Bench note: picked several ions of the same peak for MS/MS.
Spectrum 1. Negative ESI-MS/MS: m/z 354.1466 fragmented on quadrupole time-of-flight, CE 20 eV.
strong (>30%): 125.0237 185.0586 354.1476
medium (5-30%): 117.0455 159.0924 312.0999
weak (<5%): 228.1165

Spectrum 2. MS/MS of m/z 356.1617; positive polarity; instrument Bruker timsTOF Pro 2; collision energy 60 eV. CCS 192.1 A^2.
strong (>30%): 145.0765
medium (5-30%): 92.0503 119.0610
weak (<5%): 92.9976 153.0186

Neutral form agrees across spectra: 355.1539 from 354.1466 as [M-H]-, 355.1544 from 356.1617 as [M+H]+.
Formula: C19H21N3O4
Fragments: from the [M+H]+ precursor, 153.0186 C7H5O4+; 145.0765 C9H9N2+; 119.0610 C7H7N2+; 92.0503 C6H6N+
Smiles: COC(=O)c1coc(C(=O)NC(C)c2nc3ccccc3n2C(C)C)c1
